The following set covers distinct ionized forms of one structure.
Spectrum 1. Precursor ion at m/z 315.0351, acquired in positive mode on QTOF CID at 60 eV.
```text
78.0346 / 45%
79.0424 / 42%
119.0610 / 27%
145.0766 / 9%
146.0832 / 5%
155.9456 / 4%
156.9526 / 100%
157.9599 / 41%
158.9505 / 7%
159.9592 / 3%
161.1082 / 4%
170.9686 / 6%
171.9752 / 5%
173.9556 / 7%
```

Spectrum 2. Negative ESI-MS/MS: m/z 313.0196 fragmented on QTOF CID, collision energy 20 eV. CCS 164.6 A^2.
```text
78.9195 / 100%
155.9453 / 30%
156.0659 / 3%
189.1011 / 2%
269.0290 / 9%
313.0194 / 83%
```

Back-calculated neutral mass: 314.0278 from 315.0351 as [M+H]+; 314.0269 from 313.0196 as [M-H]-.
Q: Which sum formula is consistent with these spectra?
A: C12H15BrN2O3
Q: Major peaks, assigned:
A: from the [M-H]- precursor, 269.0290 C11H14BrN2O-, 156.0659 C7H10NO3-, 155.9453 C5H3BrN-, 78.9195 Br-
Q: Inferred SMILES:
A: c1cc(C(=O)NC(CC(C)C)C(=O)O)c(Br)cn1
